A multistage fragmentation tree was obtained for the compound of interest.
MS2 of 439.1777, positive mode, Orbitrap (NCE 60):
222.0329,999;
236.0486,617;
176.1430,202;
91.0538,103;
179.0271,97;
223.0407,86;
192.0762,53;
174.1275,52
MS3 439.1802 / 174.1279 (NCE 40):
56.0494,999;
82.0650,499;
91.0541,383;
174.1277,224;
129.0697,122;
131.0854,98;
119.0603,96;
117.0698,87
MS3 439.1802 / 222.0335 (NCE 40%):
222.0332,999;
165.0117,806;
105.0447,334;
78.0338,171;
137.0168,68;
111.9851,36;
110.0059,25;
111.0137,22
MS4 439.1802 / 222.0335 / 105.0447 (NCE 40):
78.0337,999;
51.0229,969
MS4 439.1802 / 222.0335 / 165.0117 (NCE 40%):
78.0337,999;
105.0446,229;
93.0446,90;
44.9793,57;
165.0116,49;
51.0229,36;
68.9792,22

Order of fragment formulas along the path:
C23H27N4O3S+, minus C11H11N3O3S gives C12H16N+
C23H27N4O3S+, minus C14H19NO gives C9H8N3O2S+, minus C2H3NO gives C7H5N2OS+
{"adduct": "[M+H]+", "formula": "C23H26N4O3S", "smiles": "c1(CC2CCN(C(=O)CSc3ccnc4c3c(=O)n(C)c(=O)n4C)CC2)ccccc1"}
